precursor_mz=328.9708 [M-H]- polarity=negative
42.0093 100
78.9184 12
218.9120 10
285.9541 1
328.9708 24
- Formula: C10H11BrN4O2S
- Output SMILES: c1cc(Br)ccc1S(=O)(=O)C(C)c1nnnn1C
- Which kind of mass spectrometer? Orbitrap ID-X
- Which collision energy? merged NCE 20/30/60
